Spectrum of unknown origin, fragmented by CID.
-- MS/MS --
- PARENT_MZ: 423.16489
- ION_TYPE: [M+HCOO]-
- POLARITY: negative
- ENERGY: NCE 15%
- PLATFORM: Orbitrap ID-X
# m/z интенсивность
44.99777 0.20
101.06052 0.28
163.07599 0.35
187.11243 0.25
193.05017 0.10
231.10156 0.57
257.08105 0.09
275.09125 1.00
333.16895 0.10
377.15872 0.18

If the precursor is [M+HCOO]-, then M = 423.16489 - 44.9982 = 378.1667 Da.
Only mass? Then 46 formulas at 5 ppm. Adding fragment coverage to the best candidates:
C21H27FO3S +0.5 ppm, 100%
C19H29F3S2 +1.1 ppm, 100%
C20H26O7 -3.1 ppm, 100%
Fragment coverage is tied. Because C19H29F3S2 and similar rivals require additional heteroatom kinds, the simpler C20H26O7 is chosen (-3.1 ppm; RDBE 8).
Which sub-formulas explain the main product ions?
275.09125 C15H15O5-, loss of C6H12O4
231.10156 C14H15O3-, loss of C7H12O6
187.11243 C13H15O-, loss of C8H12O8
163.07599 C10H11O2-, loss of C11H16O7
101.06052 C5H9O2-, loss of C16H18O7
Structural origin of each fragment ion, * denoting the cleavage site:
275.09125 *C1C2OC(=O)C(=C)C2CC(=O)C(C)C1(O)C(=O)C=CC
101.06052 *OC(=O)C(C)CC
Identified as C1(OC(=O)C(C)CC)C2OC(=O)C(=C)C2CC(=O)C(C)C1(O)C(=O)C=CC (molecular formula C20H26O7).
Biosynthetic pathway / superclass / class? Terpenoids > Sesquiterpenoids > Germacrane sesquiterpenoids
What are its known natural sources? Ratibida columnifera
